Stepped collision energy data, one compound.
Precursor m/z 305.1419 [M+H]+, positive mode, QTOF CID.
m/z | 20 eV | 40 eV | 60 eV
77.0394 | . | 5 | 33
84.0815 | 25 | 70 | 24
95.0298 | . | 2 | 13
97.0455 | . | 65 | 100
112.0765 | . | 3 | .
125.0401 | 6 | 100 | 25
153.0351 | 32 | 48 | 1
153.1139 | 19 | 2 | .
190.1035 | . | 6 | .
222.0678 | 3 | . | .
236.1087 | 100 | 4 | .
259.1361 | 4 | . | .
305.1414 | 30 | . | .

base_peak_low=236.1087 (C13H15FNO2+); base_peak_high=97.0455 (C6H6F+)
{"fragments": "236.1087 C13H15FNO2+; 153.1139 C7H13N4+; 153.0351 C8H6FO2+; 125.0401 C7H6FO+; 97.0455 C6H6F+; 95.0298 C6H4F+; 84.0815 C5H10N+", "formula": "C15H17FN4O2", "smiles": "O=C(O)C(c1ccc(F)cc1)N1CCCC(n2cncn2)C1"}
